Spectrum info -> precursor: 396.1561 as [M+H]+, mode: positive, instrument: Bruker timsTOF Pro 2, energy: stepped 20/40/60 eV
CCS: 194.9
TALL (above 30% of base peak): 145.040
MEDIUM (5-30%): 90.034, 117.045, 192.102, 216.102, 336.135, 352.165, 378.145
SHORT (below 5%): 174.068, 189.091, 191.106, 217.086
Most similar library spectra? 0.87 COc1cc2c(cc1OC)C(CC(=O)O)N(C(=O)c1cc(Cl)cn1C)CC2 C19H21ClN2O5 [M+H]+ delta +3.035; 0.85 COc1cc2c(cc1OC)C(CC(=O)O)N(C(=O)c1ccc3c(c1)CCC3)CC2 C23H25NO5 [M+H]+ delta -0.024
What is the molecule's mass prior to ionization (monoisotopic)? 395.1481
Neutral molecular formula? C21H21N3O5
Ion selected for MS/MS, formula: C21H22N3O5+
Molecule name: 2-[2-(1H-indazole-7-carbonyl)-6,7-dimethoxy-1,2,3,4-tetrahydroisoquinolin-1-yl]acetic acid
Which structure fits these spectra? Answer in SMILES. COc1cc2c(cc1OC)C(CC(=O)O)N(C(=O)c1cccc3cn[nH]c13)CC2
